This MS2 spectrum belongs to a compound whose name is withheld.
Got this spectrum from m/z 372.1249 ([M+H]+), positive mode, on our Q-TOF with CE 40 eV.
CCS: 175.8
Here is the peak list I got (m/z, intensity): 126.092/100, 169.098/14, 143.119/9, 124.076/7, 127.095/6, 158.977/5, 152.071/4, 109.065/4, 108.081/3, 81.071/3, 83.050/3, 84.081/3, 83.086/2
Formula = C17H23Cl2N3O2
Smiles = CC(CNC(=O)N1CCCC(CC(N)=O)C1)c1c(Cl)cccc1Cl
